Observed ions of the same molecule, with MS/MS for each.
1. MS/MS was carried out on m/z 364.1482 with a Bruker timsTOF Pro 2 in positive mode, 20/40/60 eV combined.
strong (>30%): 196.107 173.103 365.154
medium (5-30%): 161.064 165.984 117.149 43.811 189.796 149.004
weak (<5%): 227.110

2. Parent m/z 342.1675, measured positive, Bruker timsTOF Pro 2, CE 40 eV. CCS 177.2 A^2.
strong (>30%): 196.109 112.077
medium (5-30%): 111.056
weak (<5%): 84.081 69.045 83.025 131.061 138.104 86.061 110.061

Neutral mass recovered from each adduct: 341.1590 from 364.1482 as [M+Na]+, 341.1602 from 342.1675 as [M+H]+.
1. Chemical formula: C16H19N7O2
2. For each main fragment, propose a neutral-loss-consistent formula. from the [M+H]+ precursor, 196.109 C9H14N3O2+, 112.077 C6H10NO+, 111.056 C5H7N2O+, 84.081 C5H10N+, 69.045 C3H5N2+
3. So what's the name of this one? (2R,6R)-2-methyl-6-(3-methyl-1,2,4-oxadiazol-5-yl)-4-[(1-phenyl-1H-1,2,3,4-tetrazol-5-yl)methyl]morpholine
4. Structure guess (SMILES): Cc1noc(C2CN(Cc3nnnn3-c3ccccc3)CC(C)O2)n1
